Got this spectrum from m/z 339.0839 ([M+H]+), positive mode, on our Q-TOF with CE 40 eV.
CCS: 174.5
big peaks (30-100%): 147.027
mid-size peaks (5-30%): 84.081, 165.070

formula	C15H18N2O3S2
smiles	C1CC(S(N)(=O)=O)CN(C(=O)Cc2csc3ccccc23)C1
name	1-[2-(1-benzothiophen-3-yl)acetyl]piperidine-3-sulfonamide
